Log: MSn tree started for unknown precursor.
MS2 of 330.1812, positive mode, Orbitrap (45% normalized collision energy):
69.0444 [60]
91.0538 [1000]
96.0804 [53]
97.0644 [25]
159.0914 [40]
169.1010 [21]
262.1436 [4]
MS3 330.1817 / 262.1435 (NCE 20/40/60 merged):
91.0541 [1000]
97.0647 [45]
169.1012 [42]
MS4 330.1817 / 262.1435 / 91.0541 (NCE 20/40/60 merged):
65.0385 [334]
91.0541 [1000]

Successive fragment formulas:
C18H24N3O3+, minus C3H4N2 gives C15H20NO3+, minus C8H13NO3 gives C7H7+
In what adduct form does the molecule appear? [M+H]+
Empirical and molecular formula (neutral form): C18H23N3O3
Structural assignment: O=C(COCc1ccccc1)NC1CC(Cn2ccnc2)CC1O
